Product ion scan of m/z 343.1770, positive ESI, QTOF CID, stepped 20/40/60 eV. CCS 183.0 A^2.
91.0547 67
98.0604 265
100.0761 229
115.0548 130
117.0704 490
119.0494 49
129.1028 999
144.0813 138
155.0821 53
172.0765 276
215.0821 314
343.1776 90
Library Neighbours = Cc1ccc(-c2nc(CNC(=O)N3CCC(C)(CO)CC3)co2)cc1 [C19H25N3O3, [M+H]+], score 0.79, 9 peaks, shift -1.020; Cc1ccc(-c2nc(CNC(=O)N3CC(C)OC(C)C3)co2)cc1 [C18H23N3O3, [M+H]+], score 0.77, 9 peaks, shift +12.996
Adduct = [M+H]+
Formula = C18H22N4O3
Groups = amide; urea; benzene ring; pyrrolidine
Smiles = c1(C)ccc(-c2nc(CNC(=O)N3CCC(C(=O)NC)C3)co2)cc1
Name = N3-methyl-N1-{[2-(4-methylphenyl)-1,3-oxazol-4-yl]methyl}pyrrolidine-1,3-dicarboxamide
